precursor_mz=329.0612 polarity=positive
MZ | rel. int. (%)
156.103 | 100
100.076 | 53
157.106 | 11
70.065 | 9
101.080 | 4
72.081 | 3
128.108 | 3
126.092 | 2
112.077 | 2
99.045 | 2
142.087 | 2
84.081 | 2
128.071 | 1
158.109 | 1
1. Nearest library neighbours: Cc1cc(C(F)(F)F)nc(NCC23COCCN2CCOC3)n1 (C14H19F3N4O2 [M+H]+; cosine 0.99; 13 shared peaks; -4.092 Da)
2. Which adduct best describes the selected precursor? [M+H]+
3. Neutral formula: C12H17BrN4O2
4. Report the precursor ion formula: C12H18BrN4O2+
5. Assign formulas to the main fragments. 156.103 C8H14NO2+; 100.076 C5H10NO+; 70.065 C4H8N+
6. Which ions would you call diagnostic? 100.076 = methylene-morpholinium
7. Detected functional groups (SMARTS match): tertiary amine, morpholine, pyrimidine, aryl bromide
8. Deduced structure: C1OCCN2CCOCC12CNc1ncc(Br)cn1
9. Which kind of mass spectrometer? Bruker timsTOF Pro 2
10. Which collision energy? 40 eV
11. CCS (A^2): 162.6
